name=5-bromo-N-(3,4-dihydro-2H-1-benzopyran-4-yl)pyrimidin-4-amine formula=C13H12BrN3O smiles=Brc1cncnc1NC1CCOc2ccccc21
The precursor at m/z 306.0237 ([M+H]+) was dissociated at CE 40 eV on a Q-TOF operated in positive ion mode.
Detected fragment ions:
> 30 % at m/z 173.9663 [C4H5BrN3+].
5–30 % at m/z 95.0479 [C6H7O+]	105.0701 [C8H9+]	133.0651 [C9H9O+]	146.9555.
Ion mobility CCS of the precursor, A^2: 161.8
